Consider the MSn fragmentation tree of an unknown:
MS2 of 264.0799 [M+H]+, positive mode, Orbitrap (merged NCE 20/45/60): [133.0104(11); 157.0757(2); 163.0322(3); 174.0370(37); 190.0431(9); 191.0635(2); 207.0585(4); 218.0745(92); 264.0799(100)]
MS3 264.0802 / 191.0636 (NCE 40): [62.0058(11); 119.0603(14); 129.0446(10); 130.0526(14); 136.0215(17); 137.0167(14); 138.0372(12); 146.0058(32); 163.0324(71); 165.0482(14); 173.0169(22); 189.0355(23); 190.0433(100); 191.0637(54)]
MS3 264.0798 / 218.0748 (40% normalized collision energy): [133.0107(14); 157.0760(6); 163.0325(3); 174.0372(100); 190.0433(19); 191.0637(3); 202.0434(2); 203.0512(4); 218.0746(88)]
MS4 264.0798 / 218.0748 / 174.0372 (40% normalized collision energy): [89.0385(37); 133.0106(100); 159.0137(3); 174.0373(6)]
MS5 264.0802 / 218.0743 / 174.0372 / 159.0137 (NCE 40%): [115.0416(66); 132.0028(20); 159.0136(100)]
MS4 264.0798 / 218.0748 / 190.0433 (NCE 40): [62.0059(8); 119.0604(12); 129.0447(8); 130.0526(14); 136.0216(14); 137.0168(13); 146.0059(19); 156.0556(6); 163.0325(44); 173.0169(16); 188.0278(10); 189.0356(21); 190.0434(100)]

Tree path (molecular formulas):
C12H14N3O2S+, minus C2H3NO2 gives C10H11N2S+
C12H14N3O2S+, minus CH2O2 gives C11H12N3S+, minus CH4N2 gives C10H8NS+, minus CH3 gives C9H5NS+
C12H14N3O2S+, minus CH2O2 gives C11H12N3S+, minus C2H4 gives C9H8N3S+
Question: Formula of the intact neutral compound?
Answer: C12H13N3O2S
Question: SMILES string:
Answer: n1cnc(NCC(=O)O)c2c3c(sc12)CCCC3
